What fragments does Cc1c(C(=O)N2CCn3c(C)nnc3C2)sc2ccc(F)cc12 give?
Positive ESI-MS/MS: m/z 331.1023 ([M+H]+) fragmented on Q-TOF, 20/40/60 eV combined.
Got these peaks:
121.045 (3) / 137.083 (3) / 145.011 (6) / 165.018 (38) C9H6FS+ / 193.013 (100) C10H6FOS+ /
331.103 (91) C16H16FN4OS+
